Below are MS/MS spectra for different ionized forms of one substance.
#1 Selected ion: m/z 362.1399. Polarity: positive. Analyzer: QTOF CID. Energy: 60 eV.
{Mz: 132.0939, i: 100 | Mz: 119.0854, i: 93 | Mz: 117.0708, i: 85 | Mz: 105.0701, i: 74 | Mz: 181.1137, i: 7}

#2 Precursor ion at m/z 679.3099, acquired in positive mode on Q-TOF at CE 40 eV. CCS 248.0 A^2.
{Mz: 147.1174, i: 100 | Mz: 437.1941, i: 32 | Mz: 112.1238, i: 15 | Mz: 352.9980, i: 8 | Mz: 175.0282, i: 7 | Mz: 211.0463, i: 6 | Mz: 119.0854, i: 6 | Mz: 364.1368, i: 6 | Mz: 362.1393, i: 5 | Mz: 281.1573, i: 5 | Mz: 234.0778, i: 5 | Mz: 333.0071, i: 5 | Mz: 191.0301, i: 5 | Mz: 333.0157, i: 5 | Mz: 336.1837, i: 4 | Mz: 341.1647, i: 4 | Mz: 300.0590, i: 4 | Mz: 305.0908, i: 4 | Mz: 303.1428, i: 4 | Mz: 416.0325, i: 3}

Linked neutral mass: 339.1507 from 362.1399 as [M+Na]+, 339.1513 from 679.3099 as [2M+H]+
{"formula": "C17H25NO4S", "fragments": "from the [2M+H]+ precursor, 147.1174 C11H15+; 119.0854 C9H11+", "smiles": "c1(C(C)(C)C)ccc(COC(=O)CN2CCS(=O)(=O)CC2)cc1"}
